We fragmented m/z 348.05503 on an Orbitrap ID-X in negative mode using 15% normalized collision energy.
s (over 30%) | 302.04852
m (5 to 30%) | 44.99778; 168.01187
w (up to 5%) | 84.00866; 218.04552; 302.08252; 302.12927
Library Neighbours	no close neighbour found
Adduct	[M+HCOO]-
Neutral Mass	303.0565
Candidate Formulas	C13H7F2N5O2 (+0.2 ppm), C9H12F3NO7 (+0.8 ppm), C15H13NO4S (+1.0 ppm), C12H14FNO5S (-2.8 ppm), C12H11F2NO6 (+4.6 ppm); 25 CHNOPSFCl formulas within 5 ppm
Formula	C15H13NO4S
Fragments	302.04852 C15H12NO4S-, 168.01187 C7H6NO2S-
Neutral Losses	CH2O2 (formic acid from the adduct) to 302.04852
Smiles	O=C(NCC(O)c1ccc(-c2ccco2)o1)c1cccs1
